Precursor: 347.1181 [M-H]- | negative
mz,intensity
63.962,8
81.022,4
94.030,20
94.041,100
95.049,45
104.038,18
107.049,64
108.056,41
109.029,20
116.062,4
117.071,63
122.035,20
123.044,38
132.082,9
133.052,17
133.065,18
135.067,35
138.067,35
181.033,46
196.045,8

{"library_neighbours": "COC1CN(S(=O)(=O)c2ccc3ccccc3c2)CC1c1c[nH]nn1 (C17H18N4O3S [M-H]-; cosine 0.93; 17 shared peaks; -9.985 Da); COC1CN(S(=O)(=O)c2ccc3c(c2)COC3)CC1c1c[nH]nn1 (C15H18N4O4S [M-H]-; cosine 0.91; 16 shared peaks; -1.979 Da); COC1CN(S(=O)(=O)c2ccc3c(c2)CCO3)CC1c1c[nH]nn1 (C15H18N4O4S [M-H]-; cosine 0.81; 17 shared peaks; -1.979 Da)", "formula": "C16H20N4O3S", "fragments": "181.033 C9H9O2S-, 117.071 C9H9-, 94.041 C4H4N3-", "rdbe": "9", "smiles": "S(=O)(=O)(c1ccc(C2CC2)cc1)N1CC(OC)C(c2c[nH]nn2)C1", "name": "4-[(3S,4S)-1-(4-cyclopropylbenzenesulfonyl)-4-methoxypyrrolidin-3-yl]-1H-1,2,3-triazole", "instrument": "Bruker timsTOF Pro 2", "collision_energy": "60 eV", "ccs": "185.8"}
